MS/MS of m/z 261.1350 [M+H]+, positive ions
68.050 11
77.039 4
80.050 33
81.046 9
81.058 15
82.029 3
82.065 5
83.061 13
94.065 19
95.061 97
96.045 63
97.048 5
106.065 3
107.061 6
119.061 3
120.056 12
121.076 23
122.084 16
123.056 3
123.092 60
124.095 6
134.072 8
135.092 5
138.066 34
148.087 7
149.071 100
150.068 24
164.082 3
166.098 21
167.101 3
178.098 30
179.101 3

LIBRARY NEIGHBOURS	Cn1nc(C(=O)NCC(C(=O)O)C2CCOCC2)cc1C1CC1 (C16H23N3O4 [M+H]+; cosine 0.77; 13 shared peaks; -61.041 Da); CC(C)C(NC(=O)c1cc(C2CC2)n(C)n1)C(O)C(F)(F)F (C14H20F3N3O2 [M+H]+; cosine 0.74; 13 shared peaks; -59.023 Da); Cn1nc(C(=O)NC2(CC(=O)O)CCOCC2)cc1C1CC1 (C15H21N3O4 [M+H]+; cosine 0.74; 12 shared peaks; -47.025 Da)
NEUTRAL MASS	260.1273
CANDIDATE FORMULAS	C13H16N4O2 (+1.5 ppm), C8H19F3N4S (-2.0 ppm), C8H17ClN8 (+4.8 ppm), C11H21N2O3P (-4.8 ppm), C12H21ClN2O2 (-5.5 ppm); 11 CHNOPSFCl formulas within 10 ppm
FORMULA	C13H16N4O2
GROUPS	amide, pyrazole
NAME	5-cyclopropyl-1-methyl-N-[(3-methyl-1,2-oxazol-5-yl)methyl]-1H-pyrazole-3-carboxamide
SMILES	Cc1cc(CNC(=O)c2cc(C3CC3)n(C)n2)on1
INSTRUMENT	Bruker timsTOF Pro 2
COLLISION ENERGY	40 eV
